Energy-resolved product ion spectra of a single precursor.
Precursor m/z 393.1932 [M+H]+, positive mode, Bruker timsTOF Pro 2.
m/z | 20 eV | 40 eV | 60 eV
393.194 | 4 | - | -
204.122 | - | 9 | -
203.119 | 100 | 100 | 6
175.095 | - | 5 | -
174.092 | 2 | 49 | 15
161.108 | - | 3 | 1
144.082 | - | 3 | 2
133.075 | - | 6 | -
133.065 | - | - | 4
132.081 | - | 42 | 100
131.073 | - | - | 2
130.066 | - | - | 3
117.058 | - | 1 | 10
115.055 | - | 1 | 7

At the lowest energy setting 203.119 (C12H15N2O+) is the base peak; at the highest, 132.081 (C9H10N+) is.
- Exercise: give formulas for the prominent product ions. 203.119 C12H15N2O+, 174.092 C11H12NO+, 132.081 C9H10N+
- what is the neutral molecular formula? C22H24N4O3
- SMILES: CCOc1ccc(-c2noc(CN3CCc4c(cccc4NC(C)=O)C3)n2)cc1
